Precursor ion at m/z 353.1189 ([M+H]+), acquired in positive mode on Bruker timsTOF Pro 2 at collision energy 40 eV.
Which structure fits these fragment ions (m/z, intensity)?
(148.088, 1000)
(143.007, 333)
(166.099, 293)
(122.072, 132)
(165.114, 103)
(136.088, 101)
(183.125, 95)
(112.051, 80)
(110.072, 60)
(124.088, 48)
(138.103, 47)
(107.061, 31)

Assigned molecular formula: C16H18ClFN4O2. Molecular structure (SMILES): Cc1n[nH]c(C2CCC(CNC(=O)Cc3ccc(F)cc3Cl)O2)n1. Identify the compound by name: 2-(2-chloro-4-fluorophenyl)-N-{[(2R,5S)-5-(3-methyl-1H-1,2,4-triazol-5-yl)oxolan-2-yl]methyl}acetamide.
